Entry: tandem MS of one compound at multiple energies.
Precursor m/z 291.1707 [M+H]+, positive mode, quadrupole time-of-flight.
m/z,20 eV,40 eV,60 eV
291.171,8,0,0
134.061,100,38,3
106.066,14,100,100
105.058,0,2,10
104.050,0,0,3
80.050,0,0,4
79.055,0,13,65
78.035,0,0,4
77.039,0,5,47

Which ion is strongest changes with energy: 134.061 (C8H8NO+) at the low end, 106.066 (C7H8N+) at the high end.
1. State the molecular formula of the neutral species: C16H22N2O3
2. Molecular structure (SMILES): C12(CCOCC1)C(O)CC2NC(=O)c1cc[nH]c1C1CC1
